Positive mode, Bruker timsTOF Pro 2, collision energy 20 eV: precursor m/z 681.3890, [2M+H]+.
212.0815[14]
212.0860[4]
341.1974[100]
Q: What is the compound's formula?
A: C19H24N4O2
Q: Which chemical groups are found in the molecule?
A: amide, benzene ring, piperidine
Q: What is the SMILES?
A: CCOC1CCCN(C(=O)c2ccc(-c3nc(C4CC4)n[nH]3)cc2)C1
